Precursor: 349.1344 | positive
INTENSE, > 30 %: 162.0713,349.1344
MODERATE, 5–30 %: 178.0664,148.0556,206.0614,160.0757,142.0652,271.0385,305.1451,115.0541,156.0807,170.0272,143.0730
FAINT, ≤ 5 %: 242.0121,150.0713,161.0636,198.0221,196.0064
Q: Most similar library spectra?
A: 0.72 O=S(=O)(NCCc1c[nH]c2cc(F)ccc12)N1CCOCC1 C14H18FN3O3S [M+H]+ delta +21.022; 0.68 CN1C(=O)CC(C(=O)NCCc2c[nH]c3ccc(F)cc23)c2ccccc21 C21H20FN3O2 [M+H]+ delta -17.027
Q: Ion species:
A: [M+H]+
Q: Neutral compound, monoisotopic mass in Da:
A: 348.1274
Q: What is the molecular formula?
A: C21H17FN2O2
Q: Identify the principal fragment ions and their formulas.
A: 178.0664 C10H9FNO+; 162.0713 C10H9FN+; 148.0556 C9H7FN+
Q: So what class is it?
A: Indoles and derivatives / Indolyl carboxylic acids and derivatives
Q: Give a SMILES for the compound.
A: Cc1c(Cc2ccc3ccccc3n2)c2cc(F)ccc2n1CC(=O)O
Q: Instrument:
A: Orbitrap ID-X
Q: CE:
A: stepped or merged NCE 20/45/60
